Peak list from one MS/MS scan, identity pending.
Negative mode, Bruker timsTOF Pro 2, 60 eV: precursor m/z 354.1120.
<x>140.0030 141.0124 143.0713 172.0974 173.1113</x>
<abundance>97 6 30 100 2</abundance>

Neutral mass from [M-H]-: 354.1120 + 1.0073 = 355.1193 Da.
Accurate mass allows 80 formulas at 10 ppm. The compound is C17H22ClNO5 (+1.8 ppm, 7 rings plus double bonds).
Fragments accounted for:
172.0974 C8H14NO3-, loss of C9H7ClO2
143.0713 C7H11O3-, loss of C10H10ClNO2
141.0124 C7H6ClO-, loss of C10H15NO4
140.0030 C7H5ClO-, loss of C10H16NO4
For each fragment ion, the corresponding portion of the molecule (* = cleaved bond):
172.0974 *NCC(C(=O)O)C1CCOCC1
143.0713 *C(C(=O)O)C1CCOCC1
141.0124 *c1cc(Cl)ccc1OC
140.0030 *c1cc(Cl)ccc1OC
Result: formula C17H22ClNO5, SMILES COc1ccc(Cl)cc1CC(=O)NCC(C(=O)O)C1CCOCC1
